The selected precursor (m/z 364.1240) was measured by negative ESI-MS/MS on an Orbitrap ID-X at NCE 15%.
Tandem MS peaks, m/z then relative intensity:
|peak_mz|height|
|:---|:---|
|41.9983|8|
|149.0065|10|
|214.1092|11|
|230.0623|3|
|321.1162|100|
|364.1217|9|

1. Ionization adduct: [M-H]-
2. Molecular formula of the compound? C19H19N5OS
3. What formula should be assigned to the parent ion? C19H18N5OS-
4. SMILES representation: CCc1c(C#N)c(SC(C(N)=O)c2ccccc2)nc(N(C)C)c1C#N
